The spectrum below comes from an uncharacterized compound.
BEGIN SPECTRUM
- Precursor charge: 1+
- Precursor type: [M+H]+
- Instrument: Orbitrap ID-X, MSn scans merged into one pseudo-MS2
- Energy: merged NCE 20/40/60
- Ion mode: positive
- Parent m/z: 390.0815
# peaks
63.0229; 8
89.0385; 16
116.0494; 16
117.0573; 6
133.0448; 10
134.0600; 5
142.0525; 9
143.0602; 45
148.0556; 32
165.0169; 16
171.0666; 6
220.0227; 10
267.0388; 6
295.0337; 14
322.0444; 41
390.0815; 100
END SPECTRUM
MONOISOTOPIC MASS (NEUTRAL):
389.0747
Parent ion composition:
C20H13FN5OS+
Peak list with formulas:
322.0444 C17H9FN3OS+; 63.0229 C5H3+
What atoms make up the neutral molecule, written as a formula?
C20H12FN5OS
How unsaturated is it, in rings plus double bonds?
17
Substructures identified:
benzene ring; pyridine; thiophene; pyrazole; pyrimidine; aryl fluoride
What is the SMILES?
Fc1ccc(-c2cc3nc(-c4ccnc(-n5cccn5)c4)[nH]c(=O)c3s2)cc1
